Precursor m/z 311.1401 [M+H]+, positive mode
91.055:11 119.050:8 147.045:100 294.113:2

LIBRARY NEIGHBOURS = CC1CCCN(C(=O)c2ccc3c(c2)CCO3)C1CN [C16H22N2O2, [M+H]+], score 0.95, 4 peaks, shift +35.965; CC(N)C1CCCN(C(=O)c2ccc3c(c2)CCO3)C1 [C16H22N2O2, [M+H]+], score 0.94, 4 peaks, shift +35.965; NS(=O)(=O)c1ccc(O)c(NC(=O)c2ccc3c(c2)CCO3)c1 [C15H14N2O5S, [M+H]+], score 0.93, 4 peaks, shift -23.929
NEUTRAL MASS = 310.1317
CANDIDATE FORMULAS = C15H19FN2O4 (-0.2 ppm), C18H18N2O3 (+3.5 ppm), C15H22ClF3O (+5.5 ppm), C14H22F3O2P (+6.0 ppm), C15H19F5O (-9.0 ppm); 39 CHNOPSFCl formulas within 10 ppm
FORMULA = C18H18N2O3
PRECURSOR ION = C18H19N2O3+
FRAGMENTS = 147.045 C9H7O2+, 119.050 C8H7O+, 91.055 C7H7+
SMILES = NC(=O)CCN(C(=O)c1ccc2c(c1)CCO2)c1ccccc1
INSTRUMENT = Bruker timsTOF Pro 2
COLLISION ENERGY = 20/40/60 eV combined
CCS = 171.8
